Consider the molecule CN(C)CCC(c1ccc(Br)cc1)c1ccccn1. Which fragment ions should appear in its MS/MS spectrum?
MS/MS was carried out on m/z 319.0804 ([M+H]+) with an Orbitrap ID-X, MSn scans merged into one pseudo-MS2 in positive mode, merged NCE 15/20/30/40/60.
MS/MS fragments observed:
- 274.022 ... 100 "C14H13BrN+"
- 167.073 ... 72 "C12H9N+"
- 166.065 ... 11 "C12H8N+"
- 194.096 ... 11 "C14H12N+"
- 244.983 ... 10 "C12H8BrN+"
- 118.065 ... 8 "C8H8N+"
- 180.081 ... 7 "C13H10N+"
- 168.965 ... 7 "C7H6Br+"
- 245.991 ... 6 "C12H9BrN+"
- 139.054 ... 6
- 140.049 ... 4
- 195.104 ... 4 "C14H13N+"
- 117.057 ... 3 "C8H7N+"
- 91.054 ... 3 "C7H7+"
- 191.073 ... 2
- 319.080 ... 2 "C16H20BrN2+"
